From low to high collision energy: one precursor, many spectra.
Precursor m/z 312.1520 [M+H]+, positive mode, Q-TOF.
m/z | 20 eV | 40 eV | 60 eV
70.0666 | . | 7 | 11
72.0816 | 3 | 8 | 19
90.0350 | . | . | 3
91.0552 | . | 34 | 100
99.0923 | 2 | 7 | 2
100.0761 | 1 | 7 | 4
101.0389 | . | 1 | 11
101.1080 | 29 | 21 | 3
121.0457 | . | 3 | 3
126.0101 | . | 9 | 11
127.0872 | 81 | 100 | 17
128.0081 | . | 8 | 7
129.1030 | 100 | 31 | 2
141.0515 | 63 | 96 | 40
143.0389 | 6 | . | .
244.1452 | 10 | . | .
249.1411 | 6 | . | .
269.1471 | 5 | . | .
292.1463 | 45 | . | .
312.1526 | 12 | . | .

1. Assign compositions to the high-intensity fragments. 292.1463 C15H19FN3O2+, 141.0515 C8H7F2+, 129.1030 C6H13N2O+, 127.0872 C6H11N2O+, 101.1080 C5H13N2+, 101.0389 C8H5+, 72.0816 C4H10N+, 70.0666 C4H8N+
2. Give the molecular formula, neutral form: C15H19F2N3O2
3. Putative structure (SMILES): CC1CN(C(=O)NCc2ccc(C(F)F)cc2)CC(=O)N1C
